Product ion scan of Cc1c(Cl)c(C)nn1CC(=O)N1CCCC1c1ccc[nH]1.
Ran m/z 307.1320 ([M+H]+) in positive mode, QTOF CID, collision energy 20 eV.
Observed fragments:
No., MZ, relative abundance, Ion
1, 120.0816, 172, C8H10N+
2, 143.0376, 607, C6H8ClN2+
3, 171.0324, 85, C7H8ClN2O+
4, 188.0595, 20, C7H11ClN3O+
5, 212.0959, 21, C10H15ClN3+
6, 240.0903, 1000, C11H15ClN3O+
7, 289.1222, 24, C15H18ClN4+
8, 307.1325, 31, C15H20ClN4O+
